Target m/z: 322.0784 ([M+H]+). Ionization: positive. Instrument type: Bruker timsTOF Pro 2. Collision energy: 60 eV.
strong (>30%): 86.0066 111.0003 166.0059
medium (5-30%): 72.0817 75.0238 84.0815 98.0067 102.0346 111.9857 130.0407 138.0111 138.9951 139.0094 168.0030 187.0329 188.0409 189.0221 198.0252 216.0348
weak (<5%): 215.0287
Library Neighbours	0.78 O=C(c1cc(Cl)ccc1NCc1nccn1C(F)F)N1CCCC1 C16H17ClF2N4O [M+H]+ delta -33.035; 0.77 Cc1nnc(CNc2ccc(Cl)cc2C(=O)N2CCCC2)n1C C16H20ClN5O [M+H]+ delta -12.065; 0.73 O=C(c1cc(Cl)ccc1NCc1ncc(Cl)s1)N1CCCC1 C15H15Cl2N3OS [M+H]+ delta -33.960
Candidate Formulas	C10H13F2N5O3S (+1.3 ppm), C15H16ClN3OS (+2.7 ppm), C18H12FN3S (-7.7 ppm); 74 CHNOPSFCl formulas within 10 ppm
Formula	C15H16ClN3OS
Smiles	C1CCN(C(=O)c2cc(Cl)ccc2NCc2nccs2)C1
Name	4-chloro-2-(pyrrolidine-1-carbonyl)-N-[(1,3-thiazol-2-yl)methyl]aniline
